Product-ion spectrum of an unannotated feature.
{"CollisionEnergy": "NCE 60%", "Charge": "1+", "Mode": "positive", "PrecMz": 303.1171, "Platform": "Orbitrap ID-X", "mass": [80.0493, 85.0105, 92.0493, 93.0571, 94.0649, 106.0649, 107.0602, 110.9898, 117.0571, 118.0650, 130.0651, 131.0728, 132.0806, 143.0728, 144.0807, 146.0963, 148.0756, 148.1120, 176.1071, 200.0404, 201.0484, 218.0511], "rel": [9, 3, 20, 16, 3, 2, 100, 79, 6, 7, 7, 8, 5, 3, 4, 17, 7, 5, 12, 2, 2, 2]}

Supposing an [M+H]+ ion, M works out to 303.1171 - 1.0073 = 302.1098 Da.
Exam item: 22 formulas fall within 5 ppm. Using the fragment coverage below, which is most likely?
C13H19FN2O3S -0.7 ppm, 98%
C11H13F3N6O -1.6 ppm, 72%
C16H18N2O2S +3.1 ppm, 100%
C13H17ClF2N4 -3.8 ppm, 70%
Tied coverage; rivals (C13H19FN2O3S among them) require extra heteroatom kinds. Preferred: C16H18N2O2S, +3.1 ppm, RDBE 9.
Product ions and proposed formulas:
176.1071 C11H14NO+, loss of C5H5NOS
146.0963 C10H12N+, loss of C6H7NO2S
110.9898 C5H3OS+, loss of C11H16N2O
107.0602 C6H7N2+, loss of C10H12O2S
93.0571 C6H7N+, loss of C10H12NO2S
92.0493 C6H6N+, loss of C10H13NO2S
80.0493 C5H6N+, loss of C11H13NO2S
Everything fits O=C(NC(c1cccnc1)C1CCOCC1)c1ccsc1, a C16H18N2O2S molecule.
